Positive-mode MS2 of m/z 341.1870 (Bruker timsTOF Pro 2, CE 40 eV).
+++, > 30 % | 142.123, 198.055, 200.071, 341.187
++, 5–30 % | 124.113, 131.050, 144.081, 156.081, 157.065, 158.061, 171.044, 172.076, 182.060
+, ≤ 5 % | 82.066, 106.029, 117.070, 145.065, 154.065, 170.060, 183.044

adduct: [M+H]+
neutral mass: 340.1787
formula: C20H24N2O3
smiles: CC(CO)C1CCN(C(=O)c2cnccc2Oc2ccccc2)CC1
